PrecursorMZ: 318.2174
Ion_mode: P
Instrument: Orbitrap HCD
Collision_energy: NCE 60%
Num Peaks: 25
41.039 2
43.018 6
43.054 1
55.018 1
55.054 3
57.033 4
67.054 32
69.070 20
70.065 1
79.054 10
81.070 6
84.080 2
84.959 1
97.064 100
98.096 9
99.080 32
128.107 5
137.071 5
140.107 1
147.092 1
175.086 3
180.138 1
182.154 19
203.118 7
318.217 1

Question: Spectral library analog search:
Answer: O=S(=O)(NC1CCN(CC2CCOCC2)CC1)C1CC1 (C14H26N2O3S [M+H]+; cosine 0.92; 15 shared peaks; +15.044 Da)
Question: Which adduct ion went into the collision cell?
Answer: [M+H]+
Question: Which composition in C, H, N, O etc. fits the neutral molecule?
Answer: C18H27N3O2
Question: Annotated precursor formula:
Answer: C18H28N3O2+
Question: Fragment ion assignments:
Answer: 182.154 C11H20NO+, 99.080 C6H11O+, 97.064 C6H9O+, 69.070 C5H9+, 67.054 C5H7+
Question: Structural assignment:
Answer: O=c1ccc(C2CC2)nn1C1CCN(CC2CCOCC2)CC1
